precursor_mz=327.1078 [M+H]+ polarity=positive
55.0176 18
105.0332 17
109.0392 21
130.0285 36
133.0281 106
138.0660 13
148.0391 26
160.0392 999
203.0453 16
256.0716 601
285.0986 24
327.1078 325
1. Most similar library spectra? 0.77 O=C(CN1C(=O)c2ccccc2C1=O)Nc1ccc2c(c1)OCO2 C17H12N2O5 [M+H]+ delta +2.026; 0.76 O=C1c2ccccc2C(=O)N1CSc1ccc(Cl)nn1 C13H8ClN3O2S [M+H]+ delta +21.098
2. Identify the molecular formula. C16H14N4O4
3. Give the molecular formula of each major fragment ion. 256.0716 C13H10N3O3+; 160.0392 C9H6NO2+; 133.0281 C8H5O2+; 130.0285 C8H4NO+
4. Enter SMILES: CC(=O)N1CC(c2nc(CN3C(=O)c4ccccc4C3=O)no2)C1
5. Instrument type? Orbitrap ID-X
6. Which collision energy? merged NCE 20/30/60
